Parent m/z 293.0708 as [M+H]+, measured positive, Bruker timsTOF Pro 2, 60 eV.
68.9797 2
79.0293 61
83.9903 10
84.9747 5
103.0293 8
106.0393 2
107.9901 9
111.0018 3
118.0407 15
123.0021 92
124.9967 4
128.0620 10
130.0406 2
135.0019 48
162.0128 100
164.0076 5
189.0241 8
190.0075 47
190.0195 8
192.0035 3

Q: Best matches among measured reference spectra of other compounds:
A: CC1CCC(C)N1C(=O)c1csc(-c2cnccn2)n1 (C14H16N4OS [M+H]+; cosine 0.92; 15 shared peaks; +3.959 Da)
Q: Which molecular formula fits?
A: C12H12N4O3S
Q: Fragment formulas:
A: 190.0075 C8H4N3OS+, 162.0128 C7H4N3S+, 135.0019 C6H3N2S+, 123.0021 C5H3N2S+, 79.0293 C4H3N2+
Q: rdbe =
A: 9
Q: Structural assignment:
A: COC(=O)C(C)NC(=O)c1csc(-c2cnccn2)n1
